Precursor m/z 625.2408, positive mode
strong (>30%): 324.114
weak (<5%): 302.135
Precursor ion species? [2M+Na]+. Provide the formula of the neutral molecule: C16H19N3OS. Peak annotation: 324.114 C16H19N3NaOS+. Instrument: Bruker timsTOF Pro 2. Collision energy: 20 eV. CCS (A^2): 258.4.
